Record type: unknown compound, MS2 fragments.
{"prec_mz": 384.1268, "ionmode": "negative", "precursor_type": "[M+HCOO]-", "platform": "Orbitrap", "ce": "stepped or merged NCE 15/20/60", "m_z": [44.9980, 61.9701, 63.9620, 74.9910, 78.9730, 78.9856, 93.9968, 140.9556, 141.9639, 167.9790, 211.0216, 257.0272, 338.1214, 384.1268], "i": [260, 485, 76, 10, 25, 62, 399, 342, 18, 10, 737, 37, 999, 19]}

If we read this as [M+HCOO]-, the neutral should be 384.1268 - 44.9982 = 339.1286 Da.
There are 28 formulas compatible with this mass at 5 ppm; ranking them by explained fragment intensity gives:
C12H25N3O4S2 -0.2 ppm, 100%
C11H23FN5O2PS -2.4 ppm, 100%
C10H19F2N7O2S -0.9 ppm, 90%
C20H21NO2S -2.1 ppm, 89%
C13H18FN7OS +2.5 ppm, 89%
Equal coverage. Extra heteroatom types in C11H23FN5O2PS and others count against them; C12H25N3O4S2 stands (-0.2 ppm, RDBE 2).
Proposed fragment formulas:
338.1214 C12H24N3O4S2-, loss of formic acid from the adduct (CH2O2)
211.0216 C5H11N2O3S2-, loss of C8H15NO3
140.9556 CH3NO3S2-, loss of C12H23N2O3
78.9856 CH3O2S-, loss of C12H23N3O4S
63.9620 O2S-, loss of C13H26N3O4S
61.9701 NOS-, loss of C13H26N2O5S
Fragment-to-structure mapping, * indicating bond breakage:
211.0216 *N1CCS(=O)(=NS(C)(=O)=O)CC1
140.9556 *S(*)(=O)=NS(C)(=O)=O
78.9856 *S(C)(=O)=O
With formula C12H25N3O4S2, the structure that explains the spectrum is CCC(C)(C)CNC(=O)N1CCS(=O)(=NS(C)(=O)=O)CC1.
